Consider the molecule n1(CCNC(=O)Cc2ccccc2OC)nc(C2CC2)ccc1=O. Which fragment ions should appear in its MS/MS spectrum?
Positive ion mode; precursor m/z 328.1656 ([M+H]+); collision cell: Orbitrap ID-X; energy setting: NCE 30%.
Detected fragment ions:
192.102:33[C11H14NO2+] 180.113:34[C9H14N3O+] 163.087:100[C9H11N2O+] 121.065:23[C8H9O+]
